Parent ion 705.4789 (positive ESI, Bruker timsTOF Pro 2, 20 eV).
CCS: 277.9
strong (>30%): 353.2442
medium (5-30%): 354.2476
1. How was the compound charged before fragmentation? [2M+H]+
2. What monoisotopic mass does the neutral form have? 352.2362
3. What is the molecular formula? C19H32N2O4
